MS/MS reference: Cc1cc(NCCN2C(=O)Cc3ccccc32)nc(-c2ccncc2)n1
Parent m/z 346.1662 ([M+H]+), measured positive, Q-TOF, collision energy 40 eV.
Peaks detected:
91.055 7
105.045 7
117.058 13
132.081 100
160.076 66
171.080 11
187.098 74
199.098 7
200.106 14
213.114 45
328.157 22
346.166 25
CCS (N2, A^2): 188.4
